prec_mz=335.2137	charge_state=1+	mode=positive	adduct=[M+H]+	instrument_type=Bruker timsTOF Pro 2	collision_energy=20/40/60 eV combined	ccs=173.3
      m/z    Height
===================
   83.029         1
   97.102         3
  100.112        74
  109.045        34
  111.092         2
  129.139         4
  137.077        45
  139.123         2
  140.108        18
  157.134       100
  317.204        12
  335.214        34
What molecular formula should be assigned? C19H27FN2O2
SMILES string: CCC1(CC)CNC(=O)C1NC(=O)CC(C)(C)c1ccc(F)cc1
